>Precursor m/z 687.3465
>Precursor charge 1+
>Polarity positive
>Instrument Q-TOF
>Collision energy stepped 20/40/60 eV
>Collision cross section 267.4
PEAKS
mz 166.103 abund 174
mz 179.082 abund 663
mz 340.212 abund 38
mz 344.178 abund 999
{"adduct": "[2M+H]+", "formula": "C19H22FN3O2", "rdbe": "10", "smiles": "Cc1nc(C(C)C)[nH]c(=O)c1C(=O)N1CCC(c2ccc(F)cc2)C1"}
